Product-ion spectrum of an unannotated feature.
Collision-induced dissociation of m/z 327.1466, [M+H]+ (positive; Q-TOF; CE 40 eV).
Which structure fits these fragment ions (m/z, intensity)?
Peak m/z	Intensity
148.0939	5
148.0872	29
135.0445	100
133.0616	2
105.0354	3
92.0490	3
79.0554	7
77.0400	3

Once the [M+H]+ adduct is accounted for, M = 327.1466 - 1.0073 = 326.1393 Da.
The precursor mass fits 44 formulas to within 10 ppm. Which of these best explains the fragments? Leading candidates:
C14H19FN4O4 +0.9 ppm, 100%
C10H18N10OS +2.3 ppm, 100%
C17H18N4O3 +4.4 ppm, 100%
C14H22N4O3S -5.9 ppm, 100%
Tie-break: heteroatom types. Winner C17H18N4O3 (+4.4 ppm, RDBE 11); runner-up C14H19FN4O4 needs more element kinds.
Reading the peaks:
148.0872 C8H10N3+, loss of C9H9NO3
135.0445 C8H7O2+, loss of C9H12N4O; methylenedioxybenzyl or methoxybenzoyl
105.0354 C7H5O+, loss of C10H14N4O2
92.0490 C6H6N+, loss of C11H13N3O3
79.0554 C6H7+, loss of C11H12N4O3
The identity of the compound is O=C(CN1CCc2cncnc2C1)NCc1ccc2c(c1)OCO2, formula C17H18N4O3.
